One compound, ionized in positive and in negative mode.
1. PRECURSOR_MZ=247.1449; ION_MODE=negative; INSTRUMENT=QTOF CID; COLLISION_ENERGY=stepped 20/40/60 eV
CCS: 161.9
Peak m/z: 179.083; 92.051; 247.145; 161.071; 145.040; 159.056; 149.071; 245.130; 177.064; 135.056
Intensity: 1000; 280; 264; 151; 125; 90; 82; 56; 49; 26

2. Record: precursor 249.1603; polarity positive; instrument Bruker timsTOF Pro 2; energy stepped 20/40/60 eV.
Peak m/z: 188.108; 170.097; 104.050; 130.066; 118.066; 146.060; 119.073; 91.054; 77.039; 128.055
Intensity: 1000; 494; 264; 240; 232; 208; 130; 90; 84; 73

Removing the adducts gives 248.1522 from 247.1449 as [M-H]-, 248.1530 from 249.1603 as [M+H]+.
- Chemical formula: C14H20N2O2
- Interpreted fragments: from the [M-H]- precursor, 179.083 C9H11N2O2-, 161.071 C9H9N2O-, 159.056 C9H7N2O-, 145.040 C8H5N2O-, 92.051 C6H6N-
- In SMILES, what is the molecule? C=CCCCNc1ccccc1C(=O)NCCO
- What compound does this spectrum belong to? N-(2-hydroxyethyl)-2-[(pent-4-en-1-yl)amino]benzamide
